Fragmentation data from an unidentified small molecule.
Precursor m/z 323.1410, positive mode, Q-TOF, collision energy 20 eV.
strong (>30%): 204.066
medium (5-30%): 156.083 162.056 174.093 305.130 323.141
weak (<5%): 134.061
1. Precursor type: [M+H]+
2. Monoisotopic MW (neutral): 322.1329
3. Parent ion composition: C16H20FN2O4+
4. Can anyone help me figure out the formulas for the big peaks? 305.130 C16H18FN2O3+, 174.093 C8H13FNO2+, 156.083 C8H11FNO+
5. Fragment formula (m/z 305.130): C16H18FN2O3+
6. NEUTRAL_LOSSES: H2O (water) to 305.130
7. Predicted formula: C16H19FN2O4
8. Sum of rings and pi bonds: 8
9. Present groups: amide; lactam; alcohol; benzene ring; pyrrolidine
10. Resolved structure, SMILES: c1cccc2c1OCC(=O)N2CCC(=O)N1CC(F)CC1CO
11. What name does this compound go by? 4-{3-[(2S,4S)-4-fluoro-2-(hydroxymethyl)pyrrolidin-1-yl]-3-oxopropyl}-3,4-dihydro-2H-1,4-benzoxazin-3-one
